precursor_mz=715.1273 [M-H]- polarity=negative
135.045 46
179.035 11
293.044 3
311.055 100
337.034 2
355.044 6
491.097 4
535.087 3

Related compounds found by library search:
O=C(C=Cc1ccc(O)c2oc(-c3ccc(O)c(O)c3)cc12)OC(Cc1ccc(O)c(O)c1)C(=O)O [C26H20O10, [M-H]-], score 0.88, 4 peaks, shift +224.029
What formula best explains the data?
C36H28O16
Which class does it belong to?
2-arylbenzofuran flavonoids
Functional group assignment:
carboxylic acid, ester, phenol, benzene ring, furan
Annotation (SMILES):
O=C(C=Cc1cc(O)c2oc(-c3ccc(O)c(O)c3)c(C(=O)OC(Cc3ccc(O)c(O)c3)C(=O)O)c2c1)OC(Cc1ccc(O)c(O)c1)C(=O)O
State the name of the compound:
Schizotenuin A
MS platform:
Orbitrap ID-X
Collision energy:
NCE 30
